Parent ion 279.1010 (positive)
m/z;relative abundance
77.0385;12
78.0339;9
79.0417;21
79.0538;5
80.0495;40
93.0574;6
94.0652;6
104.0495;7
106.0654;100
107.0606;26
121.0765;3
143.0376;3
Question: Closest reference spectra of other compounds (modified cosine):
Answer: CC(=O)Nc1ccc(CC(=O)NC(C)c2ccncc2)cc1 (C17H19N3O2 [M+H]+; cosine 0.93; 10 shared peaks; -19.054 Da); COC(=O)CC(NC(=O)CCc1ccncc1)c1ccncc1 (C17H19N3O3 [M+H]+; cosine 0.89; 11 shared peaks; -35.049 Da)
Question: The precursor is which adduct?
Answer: [M+H]+
Question: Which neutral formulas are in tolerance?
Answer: C13H15ClN4O (+1.0 ppm), C7H16F2N2O7 (+4.2 ppm), C6H17F2N4O4P (-6.6 ppm), C8H15FN6O2S (-8.6 ppm); 33 CHNOPSFCl formulas within 10 ppm
Question: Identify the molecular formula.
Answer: C13H15ClN4O
Question: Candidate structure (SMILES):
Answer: Cc1nn(CC(=O)NCc2ccncc2)c(C)c1Cl
Question: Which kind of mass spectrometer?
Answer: Bruker timsTOF Pro 2
Question: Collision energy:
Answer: 60 eV
Question: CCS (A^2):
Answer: 169.2
